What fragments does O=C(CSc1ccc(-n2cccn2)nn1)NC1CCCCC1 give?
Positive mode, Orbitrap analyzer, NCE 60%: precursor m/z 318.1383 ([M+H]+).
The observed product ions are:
INTENSE (> 30 %): 191.038 [C8H7N4S+]
MODERATE (5–30 %): 55.054 [C4H7+]	69.045 [C3H5N2+]	95.990 [C4H2NS+]	163.033	164.028 [C7H6N3S+]	219.034 [C9H7N4OS+]
FAINT (≤ 5 %): 163.019 [C7H5N3S+]
